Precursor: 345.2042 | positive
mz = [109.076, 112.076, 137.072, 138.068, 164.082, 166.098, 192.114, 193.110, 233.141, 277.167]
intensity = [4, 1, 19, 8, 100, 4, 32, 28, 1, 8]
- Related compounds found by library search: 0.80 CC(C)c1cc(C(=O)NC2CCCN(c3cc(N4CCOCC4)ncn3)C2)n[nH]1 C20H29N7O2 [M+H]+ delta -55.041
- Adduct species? [M+H]+
- Empirical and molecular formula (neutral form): C17H24N6O2
- Compound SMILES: CCOc1ccnc(N2CCN(C(=O)CCCn3cccn3)CC2)n1
- Instrument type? Bruker timsTOF Pro 2
- CE: 40 eV
- CCS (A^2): 178.4
